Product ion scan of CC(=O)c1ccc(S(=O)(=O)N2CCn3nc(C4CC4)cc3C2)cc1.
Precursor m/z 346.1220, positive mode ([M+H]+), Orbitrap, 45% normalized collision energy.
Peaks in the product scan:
Dominant (over 30%): [134.084 [C8H10N2+], 135.091 [C8H11N2+], 136.099 [C8H12N2+], 162.103 [C9H12N3+], 163.110 [C9H13N3+], 346.122 [C17H20N3O3S+]]
Intermediate (5 to 30%): [108.068 [C6H8N2+], 109.076 [C6H9N2+], 121.076 [C7H9N2+], 135.079 [C7H9N3+], 147.055, 183.012 [C8H7O3S+]]
